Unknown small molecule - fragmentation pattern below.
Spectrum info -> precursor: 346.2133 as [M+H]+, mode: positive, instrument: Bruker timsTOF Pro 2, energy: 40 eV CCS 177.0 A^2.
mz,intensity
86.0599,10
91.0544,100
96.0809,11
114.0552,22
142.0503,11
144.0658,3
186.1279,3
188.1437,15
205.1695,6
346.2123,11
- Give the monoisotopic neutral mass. 345.2052
- Peak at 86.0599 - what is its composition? C4H8NO+
- Which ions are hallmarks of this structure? 91.0544 = benzyl/tropylium
- What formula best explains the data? C19H27N3O3
- Unsaturation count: 8
- Which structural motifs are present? amide, lactam, tertiary amine, benzene ring, morpholine, pyrrolidine
- Name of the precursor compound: N-[1-(1-benzylpyrrolidin-3-yl)ethyl]-2-(3-oxomorpholin-4-yl)acetamide
- Proposed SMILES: CC(NC(=O)CN1CCOCC1=O)C1CCN(Cc2ccccc2)C1
